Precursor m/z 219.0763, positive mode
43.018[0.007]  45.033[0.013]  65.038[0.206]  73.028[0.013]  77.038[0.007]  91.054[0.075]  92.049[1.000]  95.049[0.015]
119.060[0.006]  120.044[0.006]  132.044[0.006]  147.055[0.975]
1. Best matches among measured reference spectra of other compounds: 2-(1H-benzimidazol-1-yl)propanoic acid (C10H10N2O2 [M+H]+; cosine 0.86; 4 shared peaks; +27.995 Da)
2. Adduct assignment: [M+H]+
3. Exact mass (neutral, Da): 218.0691
4. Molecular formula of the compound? C11H10N2O3
5. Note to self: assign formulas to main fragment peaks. 147.055 C8H7N2O+
6. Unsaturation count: 8
7. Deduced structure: O=C(O)CCn1ncc(=O)c2ccccc21
8. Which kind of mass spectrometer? Orbitrap ID-X
9. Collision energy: NCE 60
